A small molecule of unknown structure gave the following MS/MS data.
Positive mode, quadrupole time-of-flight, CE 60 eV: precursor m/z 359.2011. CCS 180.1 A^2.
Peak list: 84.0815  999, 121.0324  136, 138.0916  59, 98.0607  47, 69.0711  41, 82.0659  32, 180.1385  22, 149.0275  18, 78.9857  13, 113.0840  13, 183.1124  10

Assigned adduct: [M+H]+. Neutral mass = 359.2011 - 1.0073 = 358.1938 Da.
Mass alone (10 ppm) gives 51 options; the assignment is C17H30N2O4S, error +3.3 ppm, RDBE 4.
Major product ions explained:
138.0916 C8H12NO+, loss of C9H19NO3S
121.0324 C4H9O2S+, loss of C13H22N2O2
98.0607 C5H8NO+, loss of C12H23NO3S
84.0815 C5H10N+, loss of C12H21NO4S; tetrahydropyridinium (piperidine type)
82.0659 C5H8N+, loss of C12H23NO4S
69.0711 C5H9+, loss of C12H22N2O4S
Assigned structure CC1CC(C(=O)N2CCCC(N(C)C(=O)CCCS(C)(=O)=O)C2)C1; molecular formula C17H30N2O4S.
